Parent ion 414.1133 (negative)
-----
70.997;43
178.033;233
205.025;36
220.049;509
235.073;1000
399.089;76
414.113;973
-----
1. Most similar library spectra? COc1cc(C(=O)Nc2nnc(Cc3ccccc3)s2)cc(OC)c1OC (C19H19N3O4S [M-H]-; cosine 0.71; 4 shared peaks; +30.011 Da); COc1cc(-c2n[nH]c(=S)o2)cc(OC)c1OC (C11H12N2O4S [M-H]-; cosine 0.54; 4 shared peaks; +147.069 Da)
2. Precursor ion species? [M-H]-
3. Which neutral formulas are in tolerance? C20H21N3O5S (+0.9 ppm), C25H18FNO4 (-3.4 ppm), C23H23F2NS2 (-8.2 ppm), C10H24F2N3O10P (+9.2 ppm), C17H23ClFN5O2S (-9.5 ppm); 184 CHNOPSFCl formulas within 10 ppm
4. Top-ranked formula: C20H21N3O5S
5. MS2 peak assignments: 399.089 C19H17N3O5S-; 235.073 C11H11N2O4-; 178.033 C9H8NOS-
6. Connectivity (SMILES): CNC(=O)c1cc(OC)c(OC)cc1NC(=O)c1sc(-c2ccc(C)o2)nc1C
7. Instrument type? Bruker timsTOF Pro 2
8. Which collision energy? 20 eV
9. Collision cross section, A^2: 207.6
